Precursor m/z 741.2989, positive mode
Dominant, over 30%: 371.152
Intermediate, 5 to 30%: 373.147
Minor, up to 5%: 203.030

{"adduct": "[2M+H]+", "neutral_mass": "370.1448", "formula": "C21H23ClN2O2", "precursor_ion": "C42H47Cl2N4O4+", "fragments": "371.152 C21H24ClN2O2+", "instrument": "Bruker timsTOF Pro 2", "collision_energy": "20 eV", "ccs": "289.2"}
